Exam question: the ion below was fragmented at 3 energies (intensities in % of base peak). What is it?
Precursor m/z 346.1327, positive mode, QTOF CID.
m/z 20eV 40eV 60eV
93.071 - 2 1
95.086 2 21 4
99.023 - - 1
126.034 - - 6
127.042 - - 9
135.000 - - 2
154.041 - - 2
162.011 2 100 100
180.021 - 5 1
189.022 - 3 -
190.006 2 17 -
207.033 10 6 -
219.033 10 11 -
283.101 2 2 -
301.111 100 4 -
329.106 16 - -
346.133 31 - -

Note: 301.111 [C17H18ClN2O+] is the top peak at low CE, replaced by 162.011 [C9H5ClN+] once the energy is high.
{"adduct": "[M+H]+", "formula": "C18H20ClN3O2", "smiles": "NC(=O)C1CCC(CNC(=O)c2ccc3ccc(Cl)cc3n2)CC1"}
